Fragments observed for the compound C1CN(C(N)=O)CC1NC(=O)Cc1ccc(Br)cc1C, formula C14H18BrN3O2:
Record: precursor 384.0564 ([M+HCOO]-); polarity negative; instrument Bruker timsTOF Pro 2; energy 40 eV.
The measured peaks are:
strong (>30%): 78.919 [Br-] 182.981 [C8H8Br-]
medium (5-30%): 295.044 [C13H16BrN2O-]
weak (<5%): 111.054 [C5H7N2O-]
